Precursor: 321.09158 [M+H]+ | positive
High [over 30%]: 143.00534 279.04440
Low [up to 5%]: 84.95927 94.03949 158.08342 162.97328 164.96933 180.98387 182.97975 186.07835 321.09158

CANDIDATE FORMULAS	C15H14ClFN4O (+0.9 ppm), C13H13FN6OS (-3.9 ppm), C7H12F4N6O4 (-4.1 ppm); 41 CHNOPSFCl formulas within 5 ppm
FORMULA	C15H14ClFN4O
NEUTRAL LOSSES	C3H6 (propene) to 279.04440
SMILES	CC(C)n1ncc2c(=O)n(Cc3cccc(Cl)c3F)cnc21
INSTRUMENT	Orbitrap ID-X
COLLISION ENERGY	NCE 30%
